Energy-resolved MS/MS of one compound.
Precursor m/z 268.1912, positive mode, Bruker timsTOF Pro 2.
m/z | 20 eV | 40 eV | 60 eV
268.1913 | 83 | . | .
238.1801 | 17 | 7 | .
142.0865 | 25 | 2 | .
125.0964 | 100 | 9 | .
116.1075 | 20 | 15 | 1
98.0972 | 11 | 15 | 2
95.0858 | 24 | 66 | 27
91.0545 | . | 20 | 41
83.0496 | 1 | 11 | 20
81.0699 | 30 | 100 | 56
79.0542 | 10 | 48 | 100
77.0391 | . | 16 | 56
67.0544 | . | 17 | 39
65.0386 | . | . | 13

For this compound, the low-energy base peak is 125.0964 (C8H13O+) and the high-energy base peak is 79.0542 (C6H7+).
Question: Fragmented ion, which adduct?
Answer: [M+H]+
Question: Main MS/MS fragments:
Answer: 238.1801 C14H24NO2+, 142.0865 C7H12NO2+, 125.0964 C8H13O+, 116.1075 C6H14NO+, 98.0972 C6H12N+, 95.0858 C7H11+, 91.0545 C7H7+, 83.0496 C5H7O+
Question: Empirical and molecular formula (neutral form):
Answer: C15H25NO3
Question: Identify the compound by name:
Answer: [1-(4-cyclopropyloxane-4-carbonyl)piperidin-3-yl]methanol
Question: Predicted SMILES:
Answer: O=C(N1CCCC(CO)C1)C1(C2CC2)CCOCC1
